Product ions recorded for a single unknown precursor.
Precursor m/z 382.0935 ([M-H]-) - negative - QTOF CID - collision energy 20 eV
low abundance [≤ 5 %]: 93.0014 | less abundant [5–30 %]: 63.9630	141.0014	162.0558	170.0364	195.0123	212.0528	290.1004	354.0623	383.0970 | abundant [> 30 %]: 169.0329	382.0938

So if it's [M-H]-, the molecule itself is 382.0935 + 1.0073 = 383.1008 Da.
138 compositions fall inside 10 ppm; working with C18H19F2NO4S (+1.3 ppm; RDBE 9).
Given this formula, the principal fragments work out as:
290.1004 C16H14F2NO2-, loss of C2H4O2S
212.0528 C10H8F2NO2-, loss of C8H10O2S
195.0123 C9H7O3S-, loss of C9H11F2NO
169.0329 C8H9O2S-, loss of C10H9F2NO2
162.0558 C9H8NO2-, loss of C9H10F2O2S
141.0014 C6H5O2S-, loss of C12H13F2NO2
63.9630 O2S-, loss of C18H18F2NO2
The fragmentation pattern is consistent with CCS(=O)(=O)c1ccccc1C(=O)NC(C)c1cccc(OC(F)F)c1, formula C18H19F2NO4S.
Remember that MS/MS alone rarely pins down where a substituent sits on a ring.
